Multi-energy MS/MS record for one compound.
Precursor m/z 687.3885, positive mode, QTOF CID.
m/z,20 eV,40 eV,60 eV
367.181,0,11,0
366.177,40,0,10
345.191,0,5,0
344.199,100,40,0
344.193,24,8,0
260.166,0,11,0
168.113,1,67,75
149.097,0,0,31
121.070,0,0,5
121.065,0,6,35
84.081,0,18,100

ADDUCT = [2M+H]+
FRAGMENTS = 260.166 C16H22NO2+; 168.113 C8H14N3O+; 149.097 C10H13O+; 121.065 C8H9O+; 84.081 C5H10N+
FORMULA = C19H25N3O3
SMILES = COc1ccc(CC(C)C(=O)N2CCCCC2c2noc(C)n2)cc1
